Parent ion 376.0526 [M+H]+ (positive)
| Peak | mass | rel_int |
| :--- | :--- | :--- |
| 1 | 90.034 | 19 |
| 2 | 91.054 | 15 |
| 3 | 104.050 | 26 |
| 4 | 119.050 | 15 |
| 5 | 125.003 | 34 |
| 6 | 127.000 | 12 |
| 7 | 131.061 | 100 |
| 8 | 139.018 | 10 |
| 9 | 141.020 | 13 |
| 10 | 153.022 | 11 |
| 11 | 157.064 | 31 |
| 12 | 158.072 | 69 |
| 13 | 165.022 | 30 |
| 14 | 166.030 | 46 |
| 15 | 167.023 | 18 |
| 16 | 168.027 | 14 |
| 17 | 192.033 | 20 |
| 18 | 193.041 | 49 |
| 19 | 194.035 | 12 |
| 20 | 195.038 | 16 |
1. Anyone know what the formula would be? C17H14ClN3O3S
2. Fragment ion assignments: 192.033 C9H7ClN3+; 158.072 C9H8N3+; 119.050 C8H7O+; 91.054 C7H7+; 90.034 C6H4N+
3. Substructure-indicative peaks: 91.054 = benzyl/tropylium
4. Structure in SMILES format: O=S(=O)(Nc1ccc(Cl)cc1-n1cccn1)c1ccc2c(c1)CCO2
5. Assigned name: N-[4-chloro-2-(1H-pyrazol-1-yl)phenyl]-2,3-dihydro-1-benzofuran-5-sulfonamide
6. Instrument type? Bruker timsTOF Pro 2
7. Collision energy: 60 eV
8. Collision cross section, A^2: 193.7
